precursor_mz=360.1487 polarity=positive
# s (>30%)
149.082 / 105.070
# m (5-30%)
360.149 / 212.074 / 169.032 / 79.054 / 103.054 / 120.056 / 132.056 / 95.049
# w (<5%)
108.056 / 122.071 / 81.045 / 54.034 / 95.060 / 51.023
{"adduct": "[M+H]+", "candidate_formulas": "C13H26FNO7S (+0.1 ppm), C17H21N5O2S (-0.5 ppm), C11H27Cl2N7S (-3.2 ppm), C14H27F2NO3S2 (+3.8 ppm); 31 CHNOPSFCl formulas within 5 ppm", "formula": "C17H21N5O2S", "precursor_ion": "C17H22N5O2S+", "fragments": "212.074 C10H14NO2S+; 169.032 C8H9O2S+; 149.082 C7H9N4+; 105.070 C8H9+; 79.054 C6H7+", "smiles": "Cc1cc2c(NC(C)c3cccc(S(=O)(=O)N(C)C)c3)nccn2n1", "instrument": "Orbitrap ID-X, MSn scans merged into one pseudo-MS2", "collision_energy": "stepped or merged NCE 20/30/40/60"}
